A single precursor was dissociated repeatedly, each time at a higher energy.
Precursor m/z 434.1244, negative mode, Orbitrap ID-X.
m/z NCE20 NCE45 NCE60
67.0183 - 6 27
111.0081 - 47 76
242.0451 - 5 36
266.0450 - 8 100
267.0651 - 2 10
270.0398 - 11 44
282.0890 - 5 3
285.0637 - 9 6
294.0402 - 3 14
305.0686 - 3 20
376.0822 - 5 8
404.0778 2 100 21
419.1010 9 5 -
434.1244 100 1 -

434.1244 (C24H20NO7-) is most intense at low collision energy but is overtaken by 266.0450 (C15H8NO4-) at high collision energy.
Question: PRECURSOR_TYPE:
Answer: [M-H]-
Question: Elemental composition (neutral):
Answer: C24H21NO7
Question: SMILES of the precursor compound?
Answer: COc1cc(-c2c(NC(=O)c3ccco3)oc3c(C)cccc3c2=O)cc(OC)c1OC
